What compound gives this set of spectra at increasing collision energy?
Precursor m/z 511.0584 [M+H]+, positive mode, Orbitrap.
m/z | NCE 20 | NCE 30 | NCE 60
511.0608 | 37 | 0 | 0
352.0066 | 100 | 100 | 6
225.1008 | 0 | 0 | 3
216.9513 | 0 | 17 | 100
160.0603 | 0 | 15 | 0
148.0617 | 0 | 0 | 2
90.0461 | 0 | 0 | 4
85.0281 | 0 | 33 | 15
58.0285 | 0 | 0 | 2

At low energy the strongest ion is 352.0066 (C12H11IN5+), but at high energy 216.9513 (C7H6I+) outgrows it.
FRAGMENTS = 352.0066 C12H11IN5+; 216.9513 C7H6I+; 160.0603 C6H10NO4+; 85.0281 C4H5O2+
FORMULA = C18H19IN6O4
SMILES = OC1C(O)C(C(=O)NC)OC1n1cnc2c(NCc3cccc(I)c3)ncnc21
NAME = Ib-meca
